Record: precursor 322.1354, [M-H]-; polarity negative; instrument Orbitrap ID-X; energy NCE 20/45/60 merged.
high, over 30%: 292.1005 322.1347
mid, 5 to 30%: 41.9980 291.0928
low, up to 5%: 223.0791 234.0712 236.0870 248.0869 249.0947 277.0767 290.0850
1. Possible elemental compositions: C11H22FN5O3S (-0.2 ppm), C22H17N3 (+1.3 ppm), C19H18FN3O (-2.2 ppm); 18 CHNOPSFCl formulas within 5 ppm
2. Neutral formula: C19H18FN3O
3. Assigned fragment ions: 292.1005 C18H13FN2O-; 291.0928 C18H12FN2O-; 41.9980 CNO-
4. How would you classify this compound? Organoheterocyclic compounds > Indoles and derivatives > Indoles
5. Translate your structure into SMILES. CNCc1ccc(-c2[nH]c3cc(F)cc4c3c2CCNC4=O)cc1
6. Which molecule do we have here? Rucaparib
